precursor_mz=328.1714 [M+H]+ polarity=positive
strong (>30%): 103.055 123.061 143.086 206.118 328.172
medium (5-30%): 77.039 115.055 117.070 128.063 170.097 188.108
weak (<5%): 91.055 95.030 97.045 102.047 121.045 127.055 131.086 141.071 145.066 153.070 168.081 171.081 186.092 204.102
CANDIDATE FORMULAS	C13H22FN7S (-0.1 ppm), C15H25F4NS (-0.8 ppm), C20H22FNO2 (+2.0 ppm), C14H24F3NO4 (-4.9 ppm), C23H21NO (+5.5 ppm); 32 CHNOPSFCl formulas within 10 ppm
FORMULA	C20H22FNO2
GROUPS	carboxylic acid, tertiary amine, benzene ring, piperidine, aryl fluoride
SMILES	CC(c1cccc(F)c1)N1CCC(c2ccccc2C(=O)O)CC1
NAME	2-{1-[1-(3-fluorophenyl)ethyl]piperidin-4-yl}benzoic acid
INSTRUMENT	Bruker timsTOF Pro 2
COLLISION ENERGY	stepped 20/40/60 eV
CCS	176.1
